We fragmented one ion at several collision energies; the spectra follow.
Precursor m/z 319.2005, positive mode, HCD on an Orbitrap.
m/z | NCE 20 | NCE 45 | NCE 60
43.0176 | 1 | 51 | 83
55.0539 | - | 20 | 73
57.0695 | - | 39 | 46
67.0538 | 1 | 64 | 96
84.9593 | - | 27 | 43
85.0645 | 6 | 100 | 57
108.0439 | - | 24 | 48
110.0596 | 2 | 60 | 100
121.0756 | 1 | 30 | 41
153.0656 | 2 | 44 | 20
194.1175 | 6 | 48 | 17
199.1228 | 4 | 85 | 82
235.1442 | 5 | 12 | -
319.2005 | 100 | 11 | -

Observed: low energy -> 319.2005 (C18H27N2O3+) base peak; high energy -> 110.0596 (C6H8NO+) base peak.
1. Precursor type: [M+H]+
2. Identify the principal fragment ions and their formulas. 235.1442 C13H19N2O2+, 199.1228 C13H15N2+, 194.1175 C11H16NO2+, 153.0656 C7H9N2O2+, 121.0756 C7H9N2+, 110.0596 C6H8NO+, 108.0439 C6H6NO+, 85.0645 C5H9O+
3. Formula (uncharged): C18H26N2O3
4. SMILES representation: c1cc(NC(=O)NC2CCCCC2)ccc1OCC1CCCO1
5. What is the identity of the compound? N-cyclohexyl-N'-[4-(tetrahydro-2-furanylmethoxy)phenyl]urea
